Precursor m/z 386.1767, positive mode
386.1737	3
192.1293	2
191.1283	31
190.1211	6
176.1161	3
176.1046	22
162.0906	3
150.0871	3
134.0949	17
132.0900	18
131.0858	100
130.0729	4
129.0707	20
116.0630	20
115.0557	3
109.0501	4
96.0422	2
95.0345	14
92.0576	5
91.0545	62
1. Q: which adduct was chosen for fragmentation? [M+Na]+
2. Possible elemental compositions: C20H29NO3S (+1.8 ppm), C13H26FN7O2S (+6.1 ppm), C10H24F3N7O4 (+9.1 ppm), C16H25N7OS (+9.2 ppm); 40 CHNOPSFCl formulas within 10 ppm
3. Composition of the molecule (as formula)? C20H29NO3S
4. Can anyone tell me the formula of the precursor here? C20H29NNaO3S+
5. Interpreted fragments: 191.1283 C10H18NNaO+; 131.0858 C10H11+; 91.0545 C7H7+
6. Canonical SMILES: CC1CCCCC1NC(=O)C(C)S(=O)(=O)Cc1ccccc1C1CC1
7. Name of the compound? 2-[(2-cyclopropylphenyl)methanesulfonyl]-N-(2-methylcyclohexyl)propanamide
8. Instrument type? Bruker timsTOF Pro 2
9. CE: 40 eV
10. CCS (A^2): 197.5
